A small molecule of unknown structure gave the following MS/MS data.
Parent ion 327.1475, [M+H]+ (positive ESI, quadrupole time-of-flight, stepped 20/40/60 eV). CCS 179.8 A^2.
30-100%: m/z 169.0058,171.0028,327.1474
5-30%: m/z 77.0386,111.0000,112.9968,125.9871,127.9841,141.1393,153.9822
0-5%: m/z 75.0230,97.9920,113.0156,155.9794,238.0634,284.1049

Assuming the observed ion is [M+H]+, M is 327.1475 - 1.0073 = 326.1402 Da.
formula_candidates=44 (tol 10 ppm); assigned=C16H23ClN2O3; error=+1.5 ppm; rdbe=6
Subformula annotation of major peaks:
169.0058 C8H6ClO2+, loss of C8H18N2O
153.9822 C7H3ClO2+, loss of C9H21N2O
141.1393 C8H17N2+, loss of C8H7ClO3
125.9871 C6H3ClO+, loss of C10H21N2O2
111.0000 C6H4Cl+, loss of C10H20N2O3
77.0386 C6H5+, loss of C10H19ClN2O3; phenyl
Possible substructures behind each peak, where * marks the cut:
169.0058 *C(=O)c1cc(Cl)ccc1OC
153.9822 *Oc1ccc(Cl)cc1C(*)=O
141.1393 *CC(CC)N1CCN(*)CC1
125.9871 *Oc1ccc(Cl)cc1*
Solution: 2-[4-(5-chloro-2-methoxybenzoyl)piperazin-1-yl]butan-1-ol (C16H23ClN2O3), SMILES CCC(CO)N1CCN(C(=O)c2cc(Cl)ccc2OC)CC1.
